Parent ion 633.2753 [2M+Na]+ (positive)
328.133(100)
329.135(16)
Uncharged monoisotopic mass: 305.1427
Based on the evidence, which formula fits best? C17H20FNO3
Molecular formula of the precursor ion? C34H40F2N2NaO6+
Instrument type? Bruker timsTOF Pro 2
CE: 40 eV
Collision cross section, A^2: 288.6
